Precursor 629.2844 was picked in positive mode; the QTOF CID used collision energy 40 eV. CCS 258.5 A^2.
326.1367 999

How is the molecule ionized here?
[2M+Na]+
Theoretical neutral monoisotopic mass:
303.1471
Neutral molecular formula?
C17H21NO4
How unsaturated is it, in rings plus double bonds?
8
